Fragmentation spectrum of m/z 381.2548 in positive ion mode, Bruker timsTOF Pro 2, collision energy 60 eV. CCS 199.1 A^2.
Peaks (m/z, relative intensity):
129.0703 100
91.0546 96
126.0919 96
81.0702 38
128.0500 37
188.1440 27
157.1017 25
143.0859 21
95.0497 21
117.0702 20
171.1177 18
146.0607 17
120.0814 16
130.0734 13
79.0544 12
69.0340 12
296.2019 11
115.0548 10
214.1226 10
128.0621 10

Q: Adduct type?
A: [M+H]+
Q: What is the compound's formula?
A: C24H32N2O2
Q: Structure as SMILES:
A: c1cccc(C2CN(C(=O)C3CCC(NC(=O)C4CC4)CC3)C3CCCC23)c1
